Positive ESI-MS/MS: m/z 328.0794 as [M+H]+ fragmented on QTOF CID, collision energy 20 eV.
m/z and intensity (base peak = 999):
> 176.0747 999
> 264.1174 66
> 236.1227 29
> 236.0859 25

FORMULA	C13H17N3O3S2
SMILES	CC(C)C(c1nc(-c2cccs2)no1)N1CCCS1(=O)=O
